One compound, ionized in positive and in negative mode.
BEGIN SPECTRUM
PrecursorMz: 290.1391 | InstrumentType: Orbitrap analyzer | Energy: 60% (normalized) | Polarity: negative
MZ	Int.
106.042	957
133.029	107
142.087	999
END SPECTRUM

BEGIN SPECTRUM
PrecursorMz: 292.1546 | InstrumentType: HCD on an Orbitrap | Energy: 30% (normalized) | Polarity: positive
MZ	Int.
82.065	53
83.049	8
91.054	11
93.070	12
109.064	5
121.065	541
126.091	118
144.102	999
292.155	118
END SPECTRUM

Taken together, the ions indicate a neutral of 291.1464 from 290.1391 as [M-H]-; 291.1473 from 292.1546 as [M+H]+.
- Which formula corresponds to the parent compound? C16H21NO4
- Label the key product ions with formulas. from the [M+H]+ precursor, 144.102 C7H14NO2+; 126.091 C7H12NO+; 121.065 C8H9O+; 82.065 C5H8N+
- Can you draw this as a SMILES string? COc1ccccc1CC(=O)N1CCC(CC(=O)O)CC1
